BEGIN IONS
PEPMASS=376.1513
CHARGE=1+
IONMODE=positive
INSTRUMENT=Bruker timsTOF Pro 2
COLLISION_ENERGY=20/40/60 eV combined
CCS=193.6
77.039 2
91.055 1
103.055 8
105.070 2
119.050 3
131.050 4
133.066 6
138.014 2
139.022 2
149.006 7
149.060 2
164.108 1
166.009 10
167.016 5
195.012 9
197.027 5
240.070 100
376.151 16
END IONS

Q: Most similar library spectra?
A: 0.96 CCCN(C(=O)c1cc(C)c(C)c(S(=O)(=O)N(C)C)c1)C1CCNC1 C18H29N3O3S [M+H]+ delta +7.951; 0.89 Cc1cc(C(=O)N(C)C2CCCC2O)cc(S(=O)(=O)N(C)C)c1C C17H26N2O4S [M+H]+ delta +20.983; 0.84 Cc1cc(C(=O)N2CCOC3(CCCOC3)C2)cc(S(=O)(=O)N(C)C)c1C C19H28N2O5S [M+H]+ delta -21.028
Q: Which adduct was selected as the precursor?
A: [M+H]+
Q: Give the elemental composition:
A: C16H23F2N3O3S
Q: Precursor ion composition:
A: C16H24F2N3O3S+
Q: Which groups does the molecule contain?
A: amide; secondary amine; sulfonamide; benzene ring; piperazine
Q: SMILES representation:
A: Cc1cc(C(=O)N2CCNCC2C(F)F)cc(S(=O)(=O)N(C)C)c1C
